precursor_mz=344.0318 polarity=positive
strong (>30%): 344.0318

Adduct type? [M+H]+
Give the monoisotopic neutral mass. 343.0249
Suggest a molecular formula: C16H10FN3OS2
Instrument: Orbitrap ID-X
Collision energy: NCE 20
